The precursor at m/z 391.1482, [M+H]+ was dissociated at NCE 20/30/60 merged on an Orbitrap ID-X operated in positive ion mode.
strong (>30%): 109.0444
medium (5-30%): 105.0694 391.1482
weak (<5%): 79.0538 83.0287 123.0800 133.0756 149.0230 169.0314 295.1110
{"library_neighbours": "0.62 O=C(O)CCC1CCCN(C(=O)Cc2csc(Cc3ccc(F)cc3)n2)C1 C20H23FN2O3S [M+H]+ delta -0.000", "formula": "C20H23FN2O3S", "diagnostic_ions": "109.0444 = fluorobenzyl", "smiles": "Cc1ccc(S(=O)(=O)NCC2CC(=O)N(Cc3ccc(F)cc3)C2)c(C)c1"}
